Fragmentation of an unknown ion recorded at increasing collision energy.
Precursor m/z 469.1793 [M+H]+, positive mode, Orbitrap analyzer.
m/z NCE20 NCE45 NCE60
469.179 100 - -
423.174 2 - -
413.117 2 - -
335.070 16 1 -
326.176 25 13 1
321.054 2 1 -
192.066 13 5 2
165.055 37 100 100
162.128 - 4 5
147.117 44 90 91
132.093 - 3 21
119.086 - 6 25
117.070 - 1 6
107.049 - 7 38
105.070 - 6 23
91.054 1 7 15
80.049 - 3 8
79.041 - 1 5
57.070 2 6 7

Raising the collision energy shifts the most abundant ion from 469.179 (C25H29N2O5S+) to 165.055 (C9H9O3+).
Q: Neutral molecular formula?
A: C25H28N2O5S
Q: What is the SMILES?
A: CC(C)(C)c1ccc(CN(Cc2cccc(OCC(=O)O)c2)S(=O)(=O)c2cccnc2)cc1
Q: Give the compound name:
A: Evatanepag
